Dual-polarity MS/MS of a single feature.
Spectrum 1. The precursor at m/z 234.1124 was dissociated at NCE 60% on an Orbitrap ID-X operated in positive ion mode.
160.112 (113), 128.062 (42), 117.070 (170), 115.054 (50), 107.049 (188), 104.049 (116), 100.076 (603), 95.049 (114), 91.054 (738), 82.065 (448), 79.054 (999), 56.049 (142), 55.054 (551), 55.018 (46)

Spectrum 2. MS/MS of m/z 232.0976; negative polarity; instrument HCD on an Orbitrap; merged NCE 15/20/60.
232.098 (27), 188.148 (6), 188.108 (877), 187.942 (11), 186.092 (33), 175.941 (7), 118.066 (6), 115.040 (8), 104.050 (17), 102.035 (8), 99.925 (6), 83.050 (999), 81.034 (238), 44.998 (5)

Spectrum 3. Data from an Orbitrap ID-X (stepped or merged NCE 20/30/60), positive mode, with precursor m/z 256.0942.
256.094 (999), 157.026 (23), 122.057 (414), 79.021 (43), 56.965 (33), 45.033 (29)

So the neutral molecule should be 233.1051 from 234.1124 as [M+H]+; 233.1049 from 232.0976 as [M-H]-; 233.1050 from 256.0942 as [M+Na]+.
Give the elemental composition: C13H15NO3. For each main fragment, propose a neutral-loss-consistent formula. from the [M-H]- precursor, 188.108 C12H14NO-; 186.092 C12H12NO-; 83.050 C5H7O-; 81.034 C5H5O-. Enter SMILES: O=C(O)C(c1ccccc1)N1CCCCC1=O.
